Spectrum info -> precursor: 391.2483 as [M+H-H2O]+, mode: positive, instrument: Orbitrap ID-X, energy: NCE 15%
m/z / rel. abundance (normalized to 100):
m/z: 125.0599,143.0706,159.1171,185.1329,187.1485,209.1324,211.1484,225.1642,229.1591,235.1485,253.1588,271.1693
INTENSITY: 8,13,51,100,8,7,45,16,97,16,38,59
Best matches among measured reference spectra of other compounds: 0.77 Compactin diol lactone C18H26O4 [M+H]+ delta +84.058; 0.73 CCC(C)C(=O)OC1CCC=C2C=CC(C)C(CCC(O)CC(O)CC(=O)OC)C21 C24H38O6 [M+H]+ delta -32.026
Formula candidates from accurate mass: C23H36O6 (+1.0 ppm), C24H40OS2 (-1.2 ppm), C24H32N4O2 (-2.3 ppm), C16H33FN6O5 (+4.8 ppm); 27 CHNOPSFCl formulas within 5 ppm
Neutral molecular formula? C23H36O6
Hydrogen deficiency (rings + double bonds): 6
Can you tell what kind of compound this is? Organic acids and derivatives > Hydroxy acids and derivatives > Medium-chain hydroxy acids and derivatives
Can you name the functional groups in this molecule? carboxylic acid; ester; alcohol
Resolved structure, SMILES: C1CC=C2C=CC(C)C(CCC(O)CC(O)CC(=O)O)C2C1OC(=O)C(C)CC
Identify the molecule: Mevinic acid
Which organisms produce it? Penicillium javanicum, Penicillium citrinum
